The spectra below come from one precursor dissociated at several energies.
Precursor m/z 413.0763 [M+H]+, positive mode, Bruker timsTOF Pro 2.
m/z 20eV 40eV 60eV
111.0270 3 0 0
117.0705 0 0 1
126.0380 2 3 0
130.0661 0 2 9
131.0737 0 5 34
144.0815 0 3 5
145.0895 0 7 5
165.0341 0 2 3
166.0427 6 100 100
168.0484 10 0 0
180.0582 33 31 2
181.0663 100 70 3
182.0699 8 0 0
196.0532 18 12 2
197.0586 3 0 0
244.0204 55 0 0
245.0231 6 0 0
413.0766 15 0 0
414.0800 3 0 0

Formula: C18H21ClN2O3S2
Smiles: c1ccc(Cl)c2c1N(S(=O)(=O)c1ccc(CCNC(C)=O)s1)CC2(C)C
Name: N-(2-{5-[(4-chloro-3,3-dimethyl-2,3-dihydro-1H-indol-1-yl)sulfonyl]thiophen-2-yl}ethyl)acetamide
